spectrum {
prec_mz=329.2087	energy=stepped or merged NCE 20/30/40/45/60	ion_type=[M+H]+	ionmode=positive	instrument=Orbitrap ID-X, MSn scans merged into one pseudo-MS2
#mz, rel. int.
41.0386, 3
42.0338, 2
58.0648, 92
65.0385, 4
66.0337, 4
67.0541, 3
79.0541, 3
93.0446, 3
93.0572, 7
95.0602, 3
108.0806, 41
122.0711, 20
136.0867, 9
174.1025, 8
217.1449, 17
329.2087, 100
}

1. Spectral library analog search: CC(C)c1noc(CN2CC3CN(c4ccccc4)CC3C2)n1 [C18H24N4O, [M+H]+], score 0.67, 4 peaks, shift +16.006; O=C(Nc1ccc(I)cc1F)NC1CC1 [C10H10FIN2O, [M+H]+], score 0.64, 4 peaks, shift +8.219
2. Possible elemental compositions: C17H24N6O (+0.8 ppm), C17H32N2S2 (+2.2 ppm), C16H29ClN4O (-4.8 ppm); 13 CHNOPSFCl formulas within 5 ppm
3. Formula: C17H24N6O
4. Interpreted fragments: 217.1449 C12H17N4+; 174.1025 C10H12N3+; 136.0867 C7H10N3+; 122.0711 C6H8N3+; 108.0806 C7H10N+; 93.0572 C6H7N+; 66.0337 C4H4N+; 58.0648 C3H8N+
5. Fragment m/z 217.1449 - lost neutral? C5H8N2O
6. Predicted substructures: tertiary amine; pyrrolidine
7. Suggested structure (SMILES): Cc1ccc(N2CC3CN(Cc4nc(C(C)C)no4)CC3C2)nn1
